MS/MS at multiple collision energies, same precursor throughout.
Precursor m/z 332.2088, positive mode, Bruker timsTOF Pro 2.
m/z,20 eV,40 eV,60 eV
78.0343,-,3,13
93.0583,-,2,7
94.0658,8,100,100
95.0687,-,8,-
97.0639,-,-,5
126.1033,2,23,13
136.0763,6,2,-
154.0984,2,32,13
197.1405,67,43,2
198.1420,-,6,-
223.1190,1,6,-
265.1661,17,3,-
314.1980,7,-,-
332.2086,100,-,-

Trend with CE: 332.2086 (C17H26N5O2+) dominant early, 94.0658 (C6H8N+) dominant late.
ADDUCT	[M+H]+
FORMULA	C17H25N5O2
SMILES	n1[nH]c(C2CN(C(=O)CC(C)n3cccc3)CCO2)nc1CCC
NAME	1-[2-(3-propyl-1H-1,2,4-triazol-5-yl)morpholin-4-yl]-3-(1H-pyrrol-1-yl)butan-1-one
